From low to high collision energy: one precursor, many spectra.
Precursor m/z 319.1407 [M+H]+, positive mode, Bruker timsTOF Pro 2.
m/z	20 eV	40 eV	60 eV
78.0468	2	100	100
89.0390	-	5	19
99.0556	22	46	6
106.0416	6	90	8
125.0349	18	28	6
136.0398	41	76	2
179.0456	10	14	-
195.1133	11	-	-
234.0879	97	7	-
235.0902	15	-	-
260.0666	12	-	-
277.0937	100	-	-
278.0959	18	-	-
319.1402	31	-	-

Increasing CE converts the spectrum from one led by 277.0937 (C12H13N4O4+) to one led by 78.0468 (C6H6+).
1. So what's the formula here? C15H18N4O4
2. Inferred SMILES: Cc1cc(NC(=O)N(Cc2ccc([N+](=O)[O-])cc2)C(C)C)no1
3. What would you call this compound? 3-(5-methyl-1,2-oxazol-3-yl)-1-[(4-nitrophenyl)methyl]-1-(propan-2-yl)urea
